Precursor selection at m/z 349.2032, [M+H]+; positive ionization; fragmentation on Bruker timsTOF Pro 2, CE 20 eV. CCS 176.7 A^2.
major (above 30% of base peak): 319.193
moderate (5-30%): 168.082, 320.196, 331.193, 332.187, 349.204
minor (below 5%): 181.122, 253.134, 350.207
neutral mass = 348.1950
precursor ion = C21H25N4O+
fragments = 331.193 C21H23N4+, 319.193 C20H23N4+, 253.134 C16H17N2O+, 168.082 C12H10N+
neutral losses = H2O (water) to 331.193; CH2O (formaldehyde) to 319.193
formula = C21H24N4O
rdbe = 12
groups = secondary amine, benzene ring, pyridine, pyrazole
smiles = Cc1nn(C)cc1C1OCCC1NCc1cccc(-c2ccccn2)c1
